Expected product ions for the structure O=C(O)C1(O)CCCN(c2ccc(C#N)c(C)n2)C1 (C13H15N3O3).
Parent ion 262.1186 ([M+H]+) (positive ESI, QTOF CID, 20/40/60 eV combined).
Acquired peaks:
# mz, rel_int, label
262.1194, 999, C13H16N3O3+
244.1093, 74, C13H14N3O2+
216.1140, 604, C12H14N3O+
200.1187, 309, C12H14N3+
198.1035, 100, C12H12N3+
172.0879, 466, C10H10N3+
160.0878, 104, C9H10N3+
158.0721, 120, C9H8N3+
157.0671, 82, 
146.0721, 546, C8H8N3+
117.0453, 428, C7H5N2+
90.0338, 173, C6H4N+
Collision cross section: 157.8
